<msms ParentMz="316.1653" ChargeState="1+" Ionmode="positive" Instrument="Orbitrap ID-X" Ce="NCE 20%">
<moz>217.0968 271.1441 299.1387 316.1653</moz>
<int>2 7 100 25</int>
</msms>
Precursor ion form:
[M+H]+
Proposed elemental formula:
C17H21N3O3
Which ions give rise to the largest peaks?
299.1387 C17H19N2O3+, 271.1441 C16H19N2O2+
Double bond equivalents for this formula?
9
SMILES:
c1cccc(CN2C(=O)CC(N3CCC(C(N)=O)CC3)C2=O)c1
Which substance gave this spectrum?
1-(1-benzyl-2,5-dioxopyrrolidin-3-yl)piperidine-4-carboxamide
